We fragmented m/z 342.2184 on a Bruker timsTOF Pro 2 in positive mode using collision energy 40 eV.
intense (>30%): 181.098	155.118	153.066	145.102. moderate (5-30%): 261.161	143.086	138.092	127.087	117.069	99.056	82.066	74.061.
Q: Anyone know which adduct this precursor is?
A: [M+H]+
Q: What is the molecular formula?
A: C20H27N3O2
Q: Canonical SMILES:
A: CC1(CNC(=O)N2CC(NC(=O)C3CCC3)C2)Cc2ccccc2C1
